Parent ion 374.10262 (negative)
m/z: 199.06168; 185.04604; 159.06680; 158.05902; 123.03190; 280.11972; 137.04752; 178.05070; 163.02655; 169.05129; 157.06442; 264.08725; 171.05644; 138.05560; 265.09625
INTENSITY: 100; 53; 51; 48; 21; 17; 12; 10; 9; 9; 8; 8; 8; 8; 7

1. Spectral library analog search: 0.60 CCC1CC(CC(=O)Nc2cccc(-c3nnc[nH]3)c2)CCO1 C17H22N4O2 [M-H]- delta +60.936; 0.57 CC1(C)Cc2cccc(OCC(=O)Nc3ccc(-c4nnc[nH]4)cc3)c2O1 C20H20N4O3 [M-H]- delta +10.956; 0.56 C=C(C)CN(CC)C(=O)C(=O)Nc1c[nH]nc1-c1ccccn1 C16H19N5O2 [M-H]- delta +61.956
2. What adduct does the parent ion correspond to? [M+Cl]-
3. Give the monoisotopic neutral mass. 339.1331
4. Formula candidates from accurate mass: C17H17N5O3 (+0.2 ppm), C11H22ClF4N3O2 (-1.3 ppm), C10H23ClN7O2P (-2.1 ppm), C11H23Cl2N7O (-2.6 ppm); 24 CHNOPSFCl formulas within 5 ppm
5. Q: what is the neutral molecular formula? C17H17N5O3
6. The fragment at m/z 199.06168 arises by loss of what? C7H10ClNO2
7. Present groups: amide, methoxy, benzene ring, pyridine
8. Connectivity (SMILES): COc1cn(CC(=O)Nc2cccc(-c3ncn[nH]3)c2)c(C)cc1=O
9. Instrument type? Orbitrap ID-X
10. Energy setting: 60% (normalized)
